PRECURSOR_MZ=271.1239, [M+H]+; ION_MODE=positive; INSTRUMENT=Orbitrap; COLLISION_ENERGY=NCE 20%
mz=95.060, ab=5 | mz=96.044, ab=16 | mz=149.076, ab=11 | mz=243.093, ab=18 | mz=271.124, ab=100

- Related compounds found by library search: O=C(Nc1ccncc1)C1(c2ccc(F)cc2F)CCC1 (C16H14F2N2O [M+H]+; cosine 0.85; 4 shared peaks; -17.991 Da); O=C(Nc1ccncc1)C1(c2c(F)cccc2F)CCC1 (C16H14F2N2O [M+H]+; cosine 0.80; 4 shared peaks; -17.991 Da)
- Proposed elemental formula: C16H15FN2O
- Parent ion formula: C16H16FN2O+
- Determine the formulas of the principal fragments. 243.093 C14H12FN2O+; 149.076 C10H10F+; 96.044 C5H6NO+
- What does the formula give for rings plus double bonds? 10
- Identified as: 1-(4-fluorophenyl)-N-(pyridin-4-yl)cyclobutane-1-carboxamide
- Write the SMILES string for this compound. O=C(Nc1ccncc1)C1(c2ccc(F)cc2)CCC1
